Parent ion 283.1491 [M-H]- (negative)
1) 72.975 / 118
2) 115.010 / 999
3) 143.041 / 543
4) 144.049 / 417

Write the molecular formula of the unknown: C14H24N2O2S
Name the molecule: N-cyclobutyl-2-{[(cyclobutylcarbamoyl)methyl]sulfanyl}-2-methylpropanamide
Which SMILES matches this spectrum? CC(C)(SCC(=O)NC1CCC1)C(=O)NC1CCC1
MS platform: Bruker timsTOF Pro 2
Collision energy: 40 eV
CCS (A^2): 169.8
